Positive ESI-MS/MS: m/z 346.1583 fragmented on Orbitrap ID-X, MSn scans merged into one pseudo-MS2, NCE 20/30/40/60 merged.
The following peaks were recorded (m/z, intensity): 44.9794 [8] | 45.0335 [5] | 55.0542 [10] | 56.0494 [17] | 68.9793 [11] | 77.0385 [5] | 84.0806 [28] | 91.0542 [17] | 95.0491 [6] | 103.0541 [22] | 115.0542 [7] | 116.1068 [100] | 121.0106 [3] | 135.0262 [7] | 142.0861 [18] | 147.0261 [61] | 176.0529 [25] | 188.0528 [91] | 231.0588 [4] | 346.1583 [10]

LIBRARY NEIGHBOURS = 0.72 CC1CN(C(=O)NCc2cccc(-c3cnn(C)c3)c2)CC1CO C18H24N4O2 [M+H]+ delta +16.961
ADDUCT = [M+H]+
NEUTRAL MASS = 345.1511
CANDIDATE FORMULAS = C18H23N3O2S (-0.2 ppm), C15H21F2N3O4 (+2.9 ppm), C13H23F4N3OS (+3.6 ppm), C20H24ClNO2 (+4.2 ppm), C19H24NO3P (+4.8 ppm); 29 CHNOPSFCl formulas within 5 ppm
FORMULA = C18H23N3O2S
SMILES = COCC1CCN(C(=O)NCc2ccc(-c3csc(C)n3)cc2)C1
